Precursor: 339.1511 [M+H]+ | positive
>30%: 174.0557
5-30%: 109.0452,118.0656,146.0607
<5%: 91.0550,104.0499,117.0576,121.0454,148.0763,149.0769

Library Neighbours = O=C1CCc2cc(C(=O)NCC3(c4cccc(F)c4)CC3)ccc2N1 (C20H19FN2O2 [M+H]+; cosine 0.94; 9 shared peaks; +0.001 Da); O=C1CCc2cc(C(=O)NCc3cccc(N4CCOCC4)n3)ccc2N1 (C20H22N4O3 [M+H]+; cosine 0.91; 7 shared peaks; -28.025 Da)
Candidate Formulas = C20H19FN2O2 (+2.3 ppm), C12H26N4O3S2 (-2.4 ppm), C19H24ClFO2 (-3.1 ppm); 53 CHNOPSFCl formulas within 10 ppm
Formula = C20H19FN2O2
Precursor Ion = C20H20FN2O2+
Diagnostic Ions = 109.0452 = fluorobenzyl
Smiles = c1cc(F)ccc1C1(CNC(=O)c2ccc3c(c2)CCC(=O)N3)CC1
Instrument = Bruker timsTOF Pro 2
Collision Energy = 40 eV
Ccs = 185.2
